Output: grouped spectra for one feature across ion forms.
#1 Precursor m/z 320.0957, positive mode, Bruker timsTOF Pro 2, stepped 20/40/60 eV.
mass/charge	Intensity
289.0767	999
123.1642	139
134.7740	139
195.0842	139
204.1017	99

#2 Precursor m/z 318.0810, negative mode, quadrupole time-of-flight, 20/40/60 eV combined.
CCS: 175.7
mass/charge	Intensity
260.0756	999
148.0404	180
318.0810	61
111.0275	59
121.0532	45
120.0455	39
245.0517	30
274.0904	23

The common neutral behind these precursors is 319.0884 from 320.0957 as [M+H]+, 319.0883 from 318.0810 as [M-H]-.
Which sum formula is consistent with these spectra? C16H17NO4S
Main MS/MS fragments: from the [M+H]+ precursor, 289.0767 C15H15NO3S+
Structural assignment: Cc1cc(C)sc1C(=O)Nc1ccc(OCC(=O)O)cc1C
